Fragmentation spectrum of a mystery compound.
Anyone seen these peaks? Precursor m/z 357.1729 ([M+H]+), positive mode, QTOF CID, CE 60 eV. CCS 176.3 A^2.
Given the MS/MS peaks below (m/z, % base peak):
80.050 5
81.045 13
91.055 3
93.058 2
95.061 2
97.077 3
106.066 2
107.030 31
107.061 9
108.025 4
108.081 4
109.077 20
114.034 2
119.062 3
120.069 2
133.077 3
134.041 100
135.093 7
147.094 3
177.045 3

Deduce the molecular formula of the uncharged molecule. C19H21FN4O2
Resolved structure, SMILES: CCn1cc(C2OCCCC2C(=O)NCc2ccc(C#N)c(F)c2)cn1
